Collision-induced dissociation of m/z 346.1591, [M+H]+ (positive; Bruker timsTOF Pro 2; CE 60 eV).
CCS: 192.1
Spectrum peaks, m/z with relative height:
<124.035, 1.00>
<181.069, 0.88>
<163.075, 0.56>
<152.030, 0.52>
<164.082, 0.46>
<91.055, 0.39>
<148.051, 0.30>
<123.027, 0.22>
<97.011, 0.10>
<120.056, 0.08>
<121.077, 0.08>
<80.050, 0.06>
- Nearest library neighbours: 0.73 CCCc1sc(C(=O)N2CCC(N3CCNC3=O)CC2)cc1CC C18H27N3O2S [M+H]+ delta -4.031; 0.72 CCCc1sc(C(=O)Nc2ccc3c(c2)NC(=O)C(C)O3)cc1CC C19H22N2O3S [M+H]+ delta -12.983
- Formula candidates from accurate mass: C12H22F3N3O5 (+1.9 ppm), C18H23N3O2S (+2.1 ppm), C23H20FNO (-3.1 ppm), C16H25FNO4P (+3.8 ppm), C23H23NS (-9.6 ppm); 59 CHNOPSFCl formulas within 10 ppm
- Composition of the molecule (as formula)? C18H23N3O2S
- What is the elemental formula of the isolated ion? C18H24N3O2S+
- Going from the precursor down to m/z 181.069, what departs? C8H11N3O
- Degree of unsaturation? 9
- Structure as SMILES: CCCc1sc(C(=O)N2CCc3nn(C)c(=O)cc3C2)cc1CC
